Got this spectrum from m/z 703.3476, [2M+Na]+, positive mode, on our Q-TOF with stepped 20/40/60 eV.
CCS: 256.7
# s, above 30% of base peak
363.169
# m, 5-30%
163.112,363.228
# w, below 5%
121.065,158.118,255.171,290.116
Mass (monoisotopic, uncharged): 340.1787. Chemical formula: C20H24N2O3. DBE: 10. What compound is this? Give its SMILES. Cc1ccc(NC(=O)COc2cc(C(=O)N(C)C)ccc2C)cc1C. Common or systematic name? 3-{[(3,4-dimethylphenyl)carbamoyl]methoxy}-N,N,4-trimethylbenzamide.
